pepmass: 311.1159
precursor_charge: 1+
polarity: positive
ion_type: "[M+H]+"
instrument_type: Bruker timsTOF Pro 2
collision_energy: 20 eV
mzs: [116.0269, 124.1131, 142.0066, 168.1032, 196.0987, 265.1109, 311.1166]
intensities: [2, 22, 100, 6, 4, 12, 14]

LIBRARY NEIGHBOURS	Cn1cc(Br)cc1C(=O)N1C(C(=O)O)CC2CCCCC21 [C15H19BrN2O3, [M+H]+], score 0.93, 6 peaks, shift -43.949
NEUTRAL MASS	310.1084
CANDIDATE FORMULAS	C12H22O7S (0.0 ppm), C15H19ClN2O3 (+0.7 ppm), C10H20Cl2N6O (+3.4 ppm), C11H12F2N8O (-5.1 ppm), C8H16ClFN8O2 (+5.6 ppm); 44 CHNOPSFCl formulas within 10 ppm
FORMULA	C15H19ClN2O3
FRAGMENTS	265.1109 C14H18ClN2O+; 142.0066 C6H5ClNO+; 124.1131 C8H14N+
RDBE	7
SMILES	C1CCC2CC(C(=O)O)N(C(=O)c3cc(Cl)cn3C)C2C1
NAME	1-(4-chloro-1-methyl-1H-pyrrole-2-carbonyl)-octahydro-1H-indole-2-carboxylic acid
